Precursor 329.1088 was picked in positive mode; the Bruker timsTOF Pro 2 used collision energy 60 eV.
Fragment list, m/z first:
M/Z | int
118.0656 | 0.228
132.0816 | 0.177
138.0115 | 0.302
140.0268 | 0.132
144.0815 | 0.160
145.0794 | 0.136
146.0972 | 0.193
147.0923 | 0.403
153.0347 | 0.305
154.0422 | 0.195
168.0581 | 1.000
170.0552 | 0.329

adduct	[M+H]+
neutral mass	328.1012
formula	C15H21ClN2O2S
groups	aniline nitrogen; sulfonamide; benzene ring; aryl chloride
smiles	O=S(=O)(N1CCCN(c2ccccc2Cl)CC1)C1(C)CC1
